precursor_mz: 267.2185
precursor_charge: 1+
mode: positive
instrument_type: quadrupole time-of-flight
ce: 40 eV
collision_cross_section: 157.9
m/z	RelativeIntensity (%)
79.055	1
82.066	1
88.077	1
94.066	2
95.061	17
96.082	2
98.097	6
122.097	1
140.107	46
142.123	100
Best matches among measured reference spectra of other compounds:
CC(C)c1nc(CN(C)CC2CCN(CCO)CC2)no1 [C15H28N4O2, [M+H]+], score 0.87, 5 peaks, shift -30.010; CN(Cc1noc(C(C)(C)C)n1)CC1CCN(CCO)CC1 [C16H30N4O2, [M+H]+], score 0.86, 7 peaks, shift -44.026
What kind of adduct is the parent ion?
[M+H]+
Determine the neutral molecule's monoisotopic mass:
266.2107
Formulas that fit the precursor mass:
C14H26N4O (+2.1 ppm), C11H27FN4O2 (-2.2 ppm), C7H23FN10 (+7.9 ppm)
Provide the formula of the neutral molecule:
C14H26N4O
What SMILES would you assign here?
CN(Cc1nccn1C)CC1CCN(CCO)CC1
State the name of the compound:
2-[4-({methyl[(1-methyl-1H-imidazol-2-yl)methyl]amino}methyl)piperidin-1-yl]ethan-1-ol
